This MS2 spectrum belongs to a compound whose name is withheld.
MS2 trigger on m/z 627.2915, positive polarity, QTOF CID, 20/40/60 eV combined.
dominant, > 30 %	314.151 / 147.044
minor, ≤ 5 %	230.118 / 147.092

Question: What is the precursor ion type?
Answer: [2M+H]+
Question: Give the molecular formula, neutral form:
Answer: C17H19N3O3
Question: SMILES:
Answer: c1cc2c(cc1C(=O)NC1CCCC1Oc1cn[nH]c1)COC2
